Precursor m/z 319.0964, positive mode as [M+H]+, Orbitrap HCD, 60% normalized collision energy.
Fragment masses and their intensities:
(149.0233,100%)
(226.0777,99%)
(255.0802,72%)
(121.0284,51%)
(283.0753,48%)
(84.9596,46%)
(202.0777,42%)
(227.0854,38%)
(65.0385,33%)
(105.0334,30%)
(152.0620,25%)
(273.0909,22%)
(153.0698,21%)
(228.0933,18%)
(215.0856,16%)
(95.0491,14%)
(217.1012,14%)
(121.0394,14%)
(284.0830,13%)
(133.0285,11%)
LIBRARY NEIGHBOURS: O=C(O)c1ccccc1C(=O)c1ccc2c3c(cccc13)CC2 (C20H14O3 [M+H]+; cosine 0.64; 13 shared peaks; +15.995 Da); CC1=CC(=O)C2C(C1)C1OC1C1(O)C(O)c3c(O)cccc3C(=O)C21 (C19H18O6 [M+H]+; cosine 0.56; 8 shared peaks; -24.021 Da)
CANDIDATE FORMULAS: C12H15F5O4 (+0.2 ppm), C20H14O4 (-0.3 ppm), C10H18ClF3N4S (-0.5 ppm), C14H20Cl2N2O2 (-3.3 ppm), C10H23O7PS (-3.4 ppm); 38 CHNOPSFCl formulas within 5 ppm
FORMULA: C20H14O4
CLASS: Benzene and substituted derivatives / Benzophenones
SMILES: O=C(O)c1ccccc1C(=O)c1ccc(O)c(-c2ccccc2)c1
NAME: Fendizoic acid
